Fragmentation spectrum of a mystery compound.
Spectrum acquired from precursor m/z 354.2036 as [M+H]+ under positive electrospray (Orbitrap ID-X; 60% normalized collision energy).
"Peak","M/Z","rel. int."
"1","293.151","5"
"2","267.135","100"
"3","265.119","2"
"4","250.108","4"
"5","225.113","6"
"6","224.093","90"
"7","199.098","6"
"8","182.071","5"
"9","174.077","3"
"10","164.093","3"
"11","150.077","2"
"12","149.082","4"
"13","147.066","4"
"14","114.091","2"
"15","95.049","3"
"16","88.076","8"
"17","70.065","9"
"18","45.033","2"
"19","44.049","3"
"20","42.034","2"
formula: C18H23N7O
smiles: Cn1ncc2c(Nc3ccccc3)nc(N3CCN(CCO)CC3)nc21
